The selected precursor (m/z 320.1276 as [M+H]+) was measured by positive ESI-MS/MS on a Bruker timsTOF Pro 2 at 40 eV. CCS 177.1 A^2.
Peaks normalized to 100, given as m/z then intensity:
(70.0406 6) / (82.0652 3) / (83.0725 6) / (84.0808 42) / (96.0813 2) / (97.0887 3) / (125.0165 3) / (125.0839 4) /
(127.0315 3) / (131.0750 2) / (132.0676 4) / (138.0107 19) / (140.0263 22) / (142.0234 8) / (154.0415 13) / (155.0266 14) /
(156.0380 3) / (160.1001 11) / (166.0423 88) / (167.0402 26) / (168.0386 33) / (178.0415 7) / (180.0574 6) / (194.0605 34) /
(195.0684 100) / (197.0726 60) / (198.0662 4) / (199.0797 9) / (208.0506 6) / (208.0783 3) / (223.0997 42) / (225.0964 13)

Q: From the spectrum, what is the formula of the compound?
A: C15H18ClN5O
Q: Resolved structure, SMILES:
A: CC(C(=O)N1CCN(c2cccc(Cl)c2)CC1)n1cncn1
Q: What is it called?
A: 1-[4-(3-chlorophenyl)piperazin-1-yl]-2-(1H-1,2,4-triazol-1-yl)propan-1-one
